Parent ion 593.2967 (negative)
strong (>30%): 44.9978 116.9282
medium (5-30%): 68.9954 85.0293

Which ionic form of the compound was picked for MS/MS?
[M+HCOO]-
Neutral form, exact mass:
548.2985
Possible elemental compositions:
C30H44O9 (-0.1 ppm), C25H49N4O3PS2 (+0.2 ppm), C31H48O4S2 (-1.7 ppm); 134 CHNOPSFCl formulas within 5 ppm
Which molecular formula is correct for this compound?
C30H44O9
From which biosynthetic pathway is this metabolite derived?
Terpenoids; Steroids; Cardenolides
Output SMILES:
COC1CC(OC2CCC3(C=O)C4CCC5(C)C(C6=CC(=O)OC6)CCC5(O)C4CCC3(O)C2)OC(C)C1O
State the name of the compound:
Cymarin
Taxa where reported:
Apocynum cannabinum, Strophanthus kombe, Strophanthus hispidus, Strophanthus eminii and 7 more
Instrument:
Orbitrap ID-X
Energy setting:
60% (normalized)
